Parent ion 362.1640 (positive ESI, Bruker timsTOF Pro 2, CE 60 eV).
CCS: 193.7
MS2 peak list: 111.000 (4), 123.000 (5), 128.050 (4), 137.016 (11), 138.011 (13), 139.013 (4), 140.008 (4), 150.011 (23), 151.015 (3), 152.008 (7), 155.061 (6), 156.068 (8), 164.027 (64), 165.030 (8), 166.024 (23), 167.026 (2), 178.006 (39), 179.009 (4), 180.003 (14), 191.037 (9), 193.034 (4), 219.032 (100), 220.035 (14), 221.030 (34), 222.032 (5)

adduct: [M+H]+
neutral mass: 361.1557
formula: C19H24ClN3O2
groups: amide, alcohol, benzene ring, piperidine, imidazole, aryl chloride
smiles: CCCC1(O)CCN(C(=O)c2nc(-c3cccc(Cl)c3)[nH]c2C)CC1
